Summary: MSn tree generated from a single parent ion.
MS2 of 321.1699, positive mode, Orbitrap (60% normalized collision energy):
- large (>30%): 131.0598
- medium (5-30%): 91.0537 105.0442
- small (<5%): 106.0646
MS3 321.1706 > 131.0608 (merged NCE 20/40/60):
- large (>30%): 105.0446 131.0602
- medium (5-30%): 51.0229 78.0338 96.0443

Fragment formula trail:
C19H21N4O+ -(C11H14N2O)-> C8H7N2+
{"adduct": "[M+H]+", "formula": "C19H20N4O", "smiles": "O=C1CN(Cc2cn3ccccc3n2)CCN1Cc1ccccc1"}
